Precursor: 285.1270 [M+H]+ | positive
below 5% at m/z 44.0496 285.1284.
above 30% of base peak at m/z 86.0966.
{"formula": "C13H20N2O3S", "class": "Organoheterocyclic compounds > Thiophenes > Thiophene carboxylic acids and derivatives", "name": "Articaine", "smiles": "CCCNC(C)C(=O)Nc1c(C)csc1C(=O)OC", "instrument": "Orbitrap ID-X", "collision_energy": "20% (normalized)"}
